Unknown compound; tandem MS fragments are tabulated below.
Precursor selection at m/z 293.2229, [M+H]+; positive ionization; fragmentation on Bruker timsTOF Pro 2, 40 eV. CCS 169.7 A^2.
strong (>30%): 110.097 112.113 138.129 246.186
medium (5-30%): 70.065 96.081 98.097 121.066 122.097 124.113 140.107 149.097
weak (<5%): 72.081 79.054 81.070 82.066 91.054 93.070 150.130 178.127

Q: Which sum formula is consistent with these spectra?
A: C17H28N2O2
Q: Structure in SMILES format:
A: c1ccc(OCCCN2CCC(O)(CCN)CC2)c(C)c1
